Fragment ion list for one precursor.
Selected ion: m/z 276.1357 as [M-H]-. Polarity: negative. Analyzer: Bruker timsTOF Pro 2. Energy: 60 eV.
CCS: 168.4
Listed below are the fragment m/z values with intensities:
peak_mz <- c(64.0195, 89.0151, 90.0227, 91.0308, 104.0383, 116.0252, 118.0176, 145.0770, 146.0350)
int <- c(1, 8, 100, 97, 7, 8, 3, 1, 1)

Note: [M-H]- assumed; M = 276.1357 + 1.0073 = 277.1430 Da.
Entry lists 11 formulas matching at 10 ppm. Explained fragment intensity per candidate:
C14H19N3O3 +1.2 ppm, 100%
C12H24NO4P -4.8 ppm, 100%
C12H16FN7 -7.7 ppm, 100%
Tie-break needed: C14H19N3O3 = C12H16FN7 on fragment coverage. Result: C14H19N3O3 (+1.2 ppm, RDBE 7).
So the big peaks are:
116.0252 C6H2N3-, loss of C8H16O3
104.0383 C6H4N2-, loss of C8H14NO3
91.0308 C5H3N2-, loss of C9H15NO3
90.0227 C5H2N2-, loss of C9H16NO3
89.0151 C5HN2-, loss of C9H17NO3
In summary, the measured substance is COCC1CN(C(=O)c2cc(C#N)c[nH]2)CC(C)(C)O1, of composition C14H19N3O3.
